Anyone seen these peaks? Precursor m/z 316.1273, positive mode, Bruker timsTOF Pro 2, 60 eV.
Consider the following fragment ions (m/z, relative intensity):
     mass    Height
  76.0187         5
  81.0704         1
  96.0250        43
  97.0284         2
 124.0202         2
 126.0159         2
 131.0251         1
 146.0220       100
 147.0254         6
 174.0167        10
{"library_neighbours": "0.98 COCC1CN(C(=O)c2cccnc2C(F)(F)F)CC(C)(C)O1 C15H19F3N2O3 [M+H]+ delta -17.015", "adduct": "[M+H]+", "formula": "C14H16F3N3O2", "smiles": "NC(=O)C1CCCC(NC(=O)c2cccnc2C(F)(F)F)C1", "name": "N-(3-carbamoylcyclohexyl)-2-(trifluoromethyl)pyridine-3-carboxamide"}
